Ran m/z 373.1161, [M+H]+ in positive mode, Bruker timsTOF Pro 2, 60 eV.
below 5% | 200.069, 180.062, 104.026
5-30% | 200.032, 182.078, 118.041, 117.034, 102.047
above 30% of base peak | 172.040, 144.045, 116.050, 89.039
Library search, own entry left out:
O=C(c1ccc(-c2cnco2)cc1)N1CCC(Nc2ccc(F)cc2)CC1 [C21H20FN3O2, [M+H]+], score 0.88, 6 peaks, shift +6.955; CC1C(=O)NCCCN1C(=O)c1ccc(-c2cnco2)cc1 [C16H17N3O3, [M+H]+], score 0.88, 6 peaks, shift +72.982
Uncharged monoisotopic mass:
372.1086
Candidate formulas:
C14H23ClF2N2O3S (+0.6 ppm), C20H15F3N2O2 (+0.7 ppm), C11H18F2N4O8 (-1.2 ppm), C23H17FN2S (-2.2 ppm), C16H21ClF4O3 (-7.3 ppm); 128 CHNOPSFCl formulas within 10 ppm
Anyone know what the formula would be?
C20H15F3N2O2
Translate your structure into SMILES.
O=C(c1ccc(-c2cnco2)cc1)N1CCCc2cc(C(F)(F)F)ccc21
